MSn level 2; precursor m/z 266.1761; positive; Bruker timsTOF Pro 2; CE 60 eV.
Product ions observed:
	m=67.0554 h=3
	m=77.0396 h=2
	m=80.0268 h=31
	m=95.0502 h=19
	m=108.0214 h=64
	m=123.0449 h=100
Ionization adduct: [M+H]+
What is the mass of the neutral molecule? 265.1678
What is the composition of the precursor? C15H24NO3+
Fragment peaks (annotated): 123.0449 C7H7O2+, 108.0214 C6H4O2+, 95.0502 C6H7O+, 80.0268 C5H4O+
Annotation, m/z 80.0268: C5H4O+
Fragment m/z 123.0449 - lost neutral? C8H17NO
Elemental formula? C15H23NO3
How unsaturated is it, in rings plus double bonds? 5
Functional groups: amide; methoxy; furan
Structure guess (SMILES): CCc1occc1C(=O)N1CCCCC(COC)C1
